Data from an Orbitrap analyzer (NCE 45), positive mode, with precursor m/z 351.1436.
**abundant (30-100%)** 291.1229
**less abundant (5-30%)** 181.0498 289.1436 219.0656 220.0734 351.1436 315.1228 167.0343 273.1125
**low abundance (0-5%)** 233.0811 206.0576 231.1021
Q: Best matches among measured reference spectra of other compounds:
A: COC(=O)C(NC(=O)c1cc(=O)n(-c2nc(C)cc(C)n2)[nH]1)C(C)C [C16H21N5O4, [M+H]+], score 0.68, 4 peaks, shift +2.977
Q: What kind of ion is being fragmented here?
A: [M+H]+
Q: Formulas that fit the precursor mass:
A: C19H21ClF2N2 (+0.5 ppm), C18H22O7 (-0.7 ppm), C15H14N10O (+3.2 ppm), C11H19F5N4O3 (-4.0 ppm), C15H22N6S2 (+4.5 ppm); 39 CHNOPSFCl formulas within 5 ppm
Q: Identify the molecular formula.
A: C18H22O7
Q: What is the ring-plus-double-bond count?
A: 8
Q: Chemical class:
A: Organoheterocyclic compounds > Benzopyrans > 1-benzopyrans
Q: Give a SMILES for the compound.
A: O(C)c1cc(OC)cc2oc(CC(O)CCCCC(=O)O)cc(=O)c12
